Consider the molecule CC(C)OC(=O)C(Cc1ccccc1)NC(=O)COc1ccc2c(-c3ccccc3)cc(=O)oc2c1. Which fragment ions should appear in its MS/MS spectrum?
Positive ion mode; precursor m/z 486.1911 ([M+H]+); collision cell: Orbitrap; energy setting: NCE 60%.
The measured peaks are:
# DOMINANT [above 30% of base peak]
105.0698 [C8H9+] / 120.0808 [C8H10N+] / 132.0808 [C9H10N+] / 165.0700
# INTERMEDIATE [5-30%]
91.0542 [C7H7+] / 103.0542 [C8H7+] / 115.0542 [C9H7+] / 117.0573 [C8H7N+] / 117.0697 [C9H9+] / 130.0651 [C9H8N+] / 193.0649 [C14H9O+] / 195.0806 [C14H11O+] / 221.0599 [C15H9O2+] / 223.0756 [C15H11O2+] / 239.0704 [C15H11O3+] / 251.0703 [C16H11O3+]
